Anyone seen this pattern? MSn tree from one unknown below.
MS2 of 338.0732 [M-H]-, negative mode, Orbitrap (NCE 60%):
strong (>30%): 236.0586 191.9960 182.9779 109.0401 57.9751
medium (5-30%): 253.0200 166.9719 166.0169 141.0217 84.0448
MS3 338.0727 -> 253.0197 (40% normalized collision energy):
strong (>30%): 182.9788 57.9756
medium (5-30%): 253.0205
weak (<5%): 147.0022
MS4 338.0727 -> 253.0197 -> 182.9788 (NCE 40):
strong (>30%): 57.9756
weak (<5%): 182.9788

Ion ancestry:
C15H17ClN3O2S- -(C4H7NO)-> C11H10ClN2OS- -(C4H6O)-> C7H4ClN2S-
Question: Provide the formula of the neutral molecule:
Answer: C15H18ClN3O2S
Question: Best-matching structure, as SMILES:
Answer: CCCC(=O)Nc1ccc(Cl)c(NC(=S)NC(=O)C2CC2)c1
